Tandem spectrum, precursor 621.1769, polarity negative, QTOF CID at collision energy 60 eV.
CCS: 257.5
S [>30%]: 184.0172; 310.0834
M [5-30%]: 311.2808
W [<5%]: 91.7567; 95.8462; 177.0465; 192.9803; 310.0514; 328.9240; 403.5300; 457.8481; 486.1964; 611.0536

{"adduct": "[2M-H]-", "formula": "C15H18ClNO4", "smiles": "COc1cc(C(=O)NC2CCC(C(=O)O)CC2)ccc1Cl"}
